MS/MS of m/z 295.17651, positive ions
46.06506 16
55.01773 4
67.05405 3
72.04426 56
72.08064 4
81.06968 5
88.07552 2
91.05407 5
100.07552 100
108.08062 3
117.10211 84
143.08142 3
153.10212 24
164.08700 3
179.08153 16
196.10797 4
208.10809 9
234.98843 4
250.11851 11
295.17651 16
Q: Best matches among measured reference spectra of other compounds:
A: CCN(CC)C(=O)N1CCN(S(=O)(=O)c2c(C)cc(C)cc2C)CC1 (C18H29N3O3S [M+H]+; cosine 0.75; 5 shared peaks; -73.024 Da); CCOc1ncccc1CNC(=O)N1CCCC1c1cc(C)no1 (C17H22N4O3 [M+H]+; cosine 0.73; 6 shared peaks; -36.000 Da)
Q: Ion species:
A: [M+H]+
Q: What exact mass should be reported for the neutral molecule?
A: 294.1692
Q: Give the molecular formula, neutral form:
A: C14H22N4O3
Q: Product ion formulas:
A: 117.10211 C5H13N2O+; 100.07552 C5H10NO+; 72.04426 C3H6NO+
Q: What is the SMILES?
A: CN(C)C(=O)CCNC(=O)Nc1noc2c1CCCCC2
Q: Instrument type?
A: Orbitrap ID-X, MSn scans merged into one pseudo-MS2
Q: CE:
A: merged NCE 15/20/30/40/60
